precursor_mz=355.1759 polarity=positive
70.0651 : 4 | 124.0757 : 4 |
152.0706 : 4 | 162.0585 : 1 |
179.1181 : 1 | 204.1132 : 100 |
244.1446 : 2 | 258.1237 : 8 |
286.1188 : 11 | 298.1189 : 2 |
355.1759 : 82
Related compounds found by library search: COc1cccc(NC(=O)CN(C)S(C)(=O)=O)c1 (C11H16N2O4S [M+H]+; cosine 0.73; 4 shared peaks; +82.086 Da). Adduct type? [M+H]+. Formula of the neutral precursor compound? C19H22N4O3. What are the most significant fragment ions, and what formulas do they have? 286.1188 C15H16N3O3+; 258.1237 C14H16N3O2+; 204.1132 C11H14N3O+; 124.0757 C7H10NO+; 70.0651 C4H8N+. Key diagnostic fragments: 70.0651 = pyrrolinium (proline/pyrrolidine immonium). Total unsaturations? 11. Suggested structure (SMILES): CC1CCCc2cc(-c3noc(C4CC(=O)N(C5CC5)C4)n3)c(=O)[nH]c21. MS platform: Orbitrap ID-X. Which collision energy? 20% (normalized).
